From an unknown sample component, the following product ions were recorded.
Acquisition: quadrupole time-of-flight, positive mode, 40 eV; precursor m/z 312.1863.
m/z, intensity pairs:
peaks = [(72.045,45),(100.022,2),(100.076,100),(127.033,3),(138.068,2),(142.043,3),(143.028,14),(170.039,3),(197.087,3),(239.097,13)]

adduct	[M+H]+
formula	C14H25N5OS
name	N,N-diethyl-4-[3-(propan-2-yl)-1,2,4-thiadiazol-5-yl]piperazine-1-carboxamide
smiles	CCN(CC)C(=O)N1CCN(c2nc(C(C)C)ns2)CC1
